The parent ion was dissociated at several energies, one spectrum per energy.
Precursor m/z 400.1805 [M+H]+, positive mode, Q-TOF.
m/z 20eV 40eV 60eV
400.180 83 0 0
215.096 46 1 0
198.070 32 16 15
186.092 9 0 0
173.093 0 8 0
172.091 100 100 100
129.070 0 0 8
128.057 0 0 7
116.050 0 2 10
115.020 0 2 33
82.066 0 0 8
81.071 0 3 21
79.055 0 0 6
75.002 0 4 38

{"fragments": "215.096 C8H15N4OS+, 198.070 C8H12N3OS+, 172.091 C7H14N3S+", "formula": "C20H25N5O2S", "smiles": "N(C(=O)NC1(c2ccc(C#N)cc2)CCOCC1)c1nnc(CCC(C)C)s1"}
